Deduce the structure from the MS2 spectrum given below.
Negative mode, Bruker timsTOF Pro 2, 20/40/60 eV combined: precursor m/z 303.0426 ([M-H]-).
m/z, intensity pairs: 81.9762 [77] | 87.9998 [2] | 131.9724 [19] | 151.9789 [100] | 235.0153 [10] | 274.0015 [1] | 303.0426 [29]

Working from [M-H]-: M = 303.0426 + 1.0073 = 304.0499 Da.
10 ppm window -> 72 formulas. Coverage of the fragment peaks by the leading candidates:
C12H11F3N2O2S +1.8 ppm, 100%
C9H12F4N2O3S -2.0 ppm, 100%
C8H13N6O3PS -2.9 ppm, 100%
Coverage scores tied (C12H11F3N2O2S, C9H12F4N2O3S); formula set to C12H11F3N2O2S (+1.8 ppm, RDBE 7).
Main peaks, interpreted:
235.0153 C8H6F3N2OS-, loss of C4H4O
151.9789 C4HF3NS-, loss of C8H9NO2
131.9724 C4F2NS-, loss of C8H10FNO2
81.9762 C3NS-, loss of C9H10F3NO2
Likely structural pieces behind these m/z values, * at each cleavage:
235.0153 *C(=O)NC(CC)c1nc(C(F)(F)F)cs1
151.9789 *c1nc(C(F)(F)F)cs1
81.9762 *c1csc(*)n1
Output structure CCC(NC(=O)c1ccco1)c1nc(C(F)(F)F)cs1, formula C12H11F3N2O2S.
